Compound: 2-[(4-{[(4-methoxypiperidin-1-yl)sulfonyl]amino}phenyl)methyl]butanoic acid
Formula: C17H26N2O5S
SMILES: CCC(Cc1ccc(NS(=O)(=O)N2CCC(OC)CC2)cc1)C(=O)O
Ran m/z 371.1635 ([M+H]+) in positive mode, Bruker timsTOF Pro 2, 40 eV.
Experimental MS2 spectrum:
84.055   682
124.008   426
134.061   378
153.078   900
154.073   316
154.080   807
154.086   958
158.097   435
159.066   785
167.081   386
176.106   1000
245.069   442
